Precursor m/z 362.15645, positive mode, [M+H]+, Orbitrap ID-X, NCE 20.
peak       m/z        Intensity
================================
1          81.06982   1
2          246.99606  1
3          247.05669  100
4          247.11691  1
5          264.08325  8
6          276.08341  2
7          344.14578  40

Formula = C20H21F2NO3
Name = 2',3-difluoro-N-[2-(1-hydroxycyclobutyl)ethyl]-4'-methoxy-[1,1'-biphenyl]-4-carboxamide
Smiles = COc1ccc(-c2ccc(C(=O)NCCC3(O)CCC3)c(F)c2)c(F)c1
